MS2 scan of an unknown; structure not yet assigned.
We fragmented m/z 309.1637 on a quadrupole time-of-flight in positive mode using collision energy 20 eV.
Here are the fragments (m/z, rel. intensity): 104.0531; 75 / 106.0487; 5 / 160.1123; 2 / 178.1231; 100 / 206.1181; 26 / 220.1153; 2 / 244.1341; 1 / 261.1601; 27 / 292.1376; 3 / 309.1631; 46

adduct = [M+H]+
formula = C16H24N2O2S
smiles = CSCCC(N)C(=O)N1CCOC(c2ccccc2C)C1
